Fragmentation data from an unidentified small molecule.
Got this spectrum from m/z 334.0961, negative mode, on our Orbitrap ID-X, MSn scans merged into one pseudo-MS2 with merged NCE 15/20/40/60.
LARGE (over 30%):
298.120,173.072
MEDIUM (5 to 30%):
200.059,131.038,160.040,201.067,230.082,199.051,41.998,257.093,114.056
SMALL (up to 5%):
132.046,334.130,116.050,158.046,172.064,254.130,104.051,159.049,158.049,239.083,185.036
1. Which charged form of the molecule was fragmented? [M+Cl]-
2. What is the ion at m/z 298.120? C16H16N3O3-
3. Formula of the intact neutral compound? C16H17N3O3
4. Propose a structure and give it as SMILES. Cc1noc(-c2ccccc2)c1NC(=O)C1CCNC(=O)C1
